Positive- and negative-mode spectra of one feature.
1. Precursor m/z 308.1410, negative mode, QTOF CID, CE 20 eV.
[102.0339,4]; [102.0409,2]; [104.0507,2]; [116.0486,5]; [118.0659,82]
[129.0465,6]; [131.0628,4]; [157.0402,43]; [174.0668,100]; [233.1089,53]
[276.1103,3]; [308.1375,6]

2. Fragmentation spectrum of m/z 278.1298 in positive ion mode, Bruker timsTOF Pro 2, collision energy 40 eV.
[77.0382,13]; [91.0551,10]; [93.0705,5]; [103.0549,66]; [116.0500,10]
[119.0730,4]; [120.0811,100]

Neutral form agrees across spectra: 309.1483 from 308.1410 as [M-H]-, 309.1487 from 278.1298 as [M+H-CH3OH]+.
{"formula": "C18H19N3O2", "fragments": "from the [M+H-CH3OH]+ precursor, 120.0811 C8H10N+, 116.0500 C8H6N+, 103.0549 C8H7+, 91.0551 C7H7+, 77.0382 C6H5+", "smiles": "COC(CNC(=O)NCc1ccc(C#N)cc1)c1ccccc1", "name": "3-[(4-cyanophenyl)methyl]-1-(2-methoxy-2-phenylethyl)urea"}
